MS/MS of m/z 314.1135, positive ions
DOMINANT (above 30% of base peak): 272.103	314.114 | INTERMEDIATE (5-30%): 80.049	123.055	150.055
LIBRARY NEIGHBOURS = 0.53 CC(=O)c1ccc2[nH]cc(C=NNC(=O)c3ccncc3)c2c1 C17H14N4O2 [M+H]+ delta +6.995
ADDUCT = [M+H]+
FORMULA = C16H15N3O4
RDBE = 11
SMILES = COc1cc(C=NNC(=O)c2ccncc2)ccc1OC(C)=O
INSTRUMENT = Orbitrap ID-X
COLLISION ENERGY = 20% (normalized)
